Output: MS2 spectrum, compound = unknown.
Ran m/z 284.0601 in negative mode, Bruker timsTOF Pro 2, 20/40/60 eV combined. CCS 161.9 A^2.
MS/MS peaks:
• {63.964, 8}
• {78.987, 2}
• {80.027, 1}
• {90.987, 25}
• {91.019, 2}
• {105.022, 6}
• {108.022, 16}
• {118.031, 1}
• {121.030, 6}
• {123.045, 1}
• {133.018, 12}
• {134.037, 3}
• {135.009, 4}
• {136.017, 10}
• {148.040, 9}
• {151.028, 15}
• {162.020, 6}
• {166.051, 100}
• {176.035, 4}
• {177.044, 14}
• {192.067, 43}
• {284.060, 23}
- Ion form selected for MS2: [M-H]-
- Which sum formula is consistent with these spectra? C12H15NO5S
- Structure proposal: COc1ccc(C(=O)N2CCS(=O)(=O)CC2)c(O)c1
